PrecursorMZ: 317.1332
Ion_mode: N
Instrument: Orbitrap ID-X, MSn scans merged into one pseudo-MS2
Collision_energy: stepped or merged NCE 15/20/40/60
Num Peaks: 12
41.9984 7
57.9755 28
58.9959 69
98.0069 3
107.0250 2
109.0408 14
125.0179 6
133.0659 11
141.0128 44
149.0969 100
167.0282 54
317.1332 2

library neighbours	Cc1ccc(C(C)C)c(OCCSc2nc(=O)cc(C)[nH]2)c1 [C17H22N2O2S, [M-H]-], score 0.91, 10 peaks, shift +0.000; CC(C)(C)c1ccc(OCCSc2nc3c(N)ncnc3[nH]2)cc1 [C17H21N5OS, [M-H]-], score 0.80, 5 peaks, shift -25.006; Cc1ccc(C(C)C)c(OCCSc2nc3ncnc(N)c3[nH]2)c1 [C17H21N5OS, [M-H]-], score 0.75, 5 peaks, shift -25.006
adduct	[M-H]-
formula	C17H22N2O2S
precursor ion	C17H21N2O2S-
diagnostic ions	41.9984 = cyanate
smiles	Cc1cc(=O)nc(SCCOc2ccc(C(C)(C)C)cc2)[nH]1
